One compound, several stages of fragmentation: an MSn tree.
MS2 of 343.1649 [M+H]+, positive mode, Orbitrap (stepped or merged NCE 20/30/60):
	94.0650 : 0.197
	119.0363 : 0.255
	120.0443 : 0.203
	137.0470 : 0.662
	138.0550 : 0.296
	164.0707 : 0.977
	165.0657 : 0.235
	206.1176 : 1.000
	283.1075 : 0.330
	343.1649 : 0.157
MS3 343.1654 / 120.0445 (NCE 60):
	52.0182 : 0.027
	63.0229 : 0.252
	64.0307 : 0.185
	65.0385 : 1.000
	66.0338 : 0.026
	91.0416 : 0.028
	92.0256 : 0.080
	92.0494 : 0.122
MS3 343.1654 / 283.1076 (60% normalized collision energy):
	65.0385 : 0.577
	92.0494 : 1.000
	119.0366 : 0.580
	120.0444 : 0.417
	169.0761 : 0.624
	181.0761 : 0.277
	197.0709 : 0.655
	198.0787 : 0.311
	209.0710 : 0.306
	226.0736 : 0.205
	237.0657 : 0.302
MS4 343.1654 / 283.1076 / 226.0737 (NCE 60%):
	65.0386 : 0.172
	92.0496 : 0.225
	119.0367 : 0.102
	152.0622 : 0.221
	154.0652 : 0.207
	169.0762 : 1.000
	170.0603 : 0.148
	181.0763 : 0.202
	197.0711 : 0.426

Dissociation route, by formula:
C19H23N2O4+, minus C12H17NO3 gives C7H6NO+
C19H23N2O4+, minus C3H8O gives C16H15N2O3+, minus C3H5O gives C13H10N2O2+
{"formula": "C19H22N2O4", "smiles": "CCOc1cc(C=NNc2ccccc2C(=O)O)ccc1OC(C)C"}
